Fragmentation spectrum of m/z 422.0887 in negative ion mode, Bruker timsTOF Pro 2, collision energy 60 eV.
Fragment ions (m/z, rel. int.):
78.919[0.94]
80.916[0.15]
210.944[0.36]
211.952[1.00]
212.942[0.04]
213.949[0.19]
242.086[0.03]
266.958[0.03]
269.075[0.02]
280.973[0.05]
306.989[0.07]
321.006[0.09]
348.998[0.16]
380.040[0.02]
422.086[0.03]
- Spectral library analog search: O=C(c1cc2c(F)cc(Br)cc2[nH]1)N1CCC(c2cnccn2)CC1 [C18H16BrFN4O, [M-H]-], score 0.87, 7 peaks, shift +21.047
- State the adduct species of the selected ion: [M-H]-
- What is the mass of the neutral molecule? 423.0958
- Which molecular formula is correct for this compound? C19H23BrFN3O2
- Assigned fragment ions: 321.006 C14H11BrFN2O-; 306.989 C13H9BrFN2O-; 211.952 C8H4BrFN-; 210.944 C8H3BrFN-; 78.919 Br-
- Elucidated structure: CC(C)N(C)C(=O)C1CCN(C(=O)c2cc3c(F)cc(Br)cc3[nH]2)CC1
